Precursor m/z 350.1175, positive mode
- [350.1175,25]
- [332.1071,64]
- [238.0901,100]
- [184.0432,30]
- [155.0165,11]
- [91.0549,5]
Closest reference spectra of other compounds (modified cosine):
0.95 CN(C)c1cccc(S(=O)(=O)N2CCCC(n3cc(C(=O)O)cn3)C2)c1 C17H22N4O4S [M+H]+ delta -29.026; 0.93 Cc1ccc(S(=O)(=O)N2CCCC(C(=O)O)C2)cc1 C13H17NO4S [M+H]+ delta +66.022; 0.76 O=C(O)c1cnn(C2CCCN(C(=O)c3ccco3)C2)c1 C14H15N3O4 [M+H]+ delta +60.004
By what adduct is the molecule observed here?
[M+H]+
Anyone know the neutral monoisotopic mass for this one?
349.1096
Assigned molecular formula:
C16H19N3O4S
Give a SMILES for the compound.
Cc1ccccc1S(=O)(=O)N1CCCC(n2cc(C(=O)O)cn2)C1
Common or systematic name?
1-[1-(2-methylbenzenesulfonyl)piperidin-3-yl]-1H-pyrazole-4-carboxylic acid
Instrument:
Bruker timsTOF Pro 2
Which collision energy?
20 eV
Collision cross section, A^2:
178.3
